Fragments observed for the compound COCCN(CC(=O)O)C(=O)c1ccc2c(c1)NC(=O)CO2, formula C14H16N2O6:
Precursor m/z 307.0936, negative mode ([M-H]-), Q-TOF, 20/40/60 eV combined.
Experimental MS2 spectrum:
231.0773 100 C12H11N2O3-
203.0826 42 C11H11N2O2-
307.0933 19 C14H15N2O6-
261.0867 14 C13H13N2O4-
119.0371 12
148.0403 8 C8H6NO2-
106.0298 8 C6H4NO-
221.0936 6 C11H13N2O3-
233.0925 5 C12H13N2O3-
147.0320 5
201.0669 5 C11H9N2O2-
188.0585 5
CCS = 179.4
